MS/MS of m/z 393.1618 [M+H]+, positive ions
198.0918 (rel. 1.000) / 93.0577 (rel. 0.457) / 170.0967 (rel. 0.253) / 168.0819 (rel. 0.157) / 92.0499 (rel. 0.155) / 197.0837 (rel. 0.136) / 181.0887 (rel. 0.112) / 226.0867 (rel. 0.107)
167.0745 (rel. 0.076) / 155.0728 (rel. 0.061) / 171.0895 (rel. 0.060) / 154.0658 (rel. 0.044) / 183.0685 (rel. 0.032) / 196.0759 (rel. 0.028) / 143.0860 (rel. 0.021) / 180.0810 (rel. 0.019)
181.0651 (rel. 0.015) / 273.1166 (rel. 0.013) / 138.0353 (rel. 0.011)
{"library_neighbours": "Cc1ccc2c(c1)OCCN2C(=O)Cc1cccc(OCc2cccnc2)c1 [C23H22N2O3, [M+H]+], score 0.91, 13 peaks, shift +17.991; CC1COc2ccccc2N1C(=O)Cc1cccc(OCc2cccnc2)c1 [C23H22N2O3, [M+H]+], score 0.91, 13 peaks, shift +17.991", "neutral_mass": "392.1536", "candidate_formulas": "C18H25ClN6S (-1.2 ppm), C23H21FN2O3 (+2.3 ppm), C15H28ClF3N2O2S (+8.4 ppm); 129 CHNOPSFCl formulas within 10 ppm", "formula": "C23H21FN2O3", "fragments": "226.0867 C14H12NO2+; 198.0918 C13H12NO+; 197.0837 C13H11NO+; 181.0887 C13H11N+; 170.0967 C12H12N+; 168.0819 C9H11FNO+; 93.0577 C6H7N+; 92.0499 C6H6N+", "rdbe": "14", "smiles": "CC1CN(C(=O)Cc2cccc(OCc3cccnc3)c2)c2ccc(F)cc2O1", "instrument": "Bruker timsTOF Pro 2", "collision_energy": "40 eV", "ccs": "182.4"}
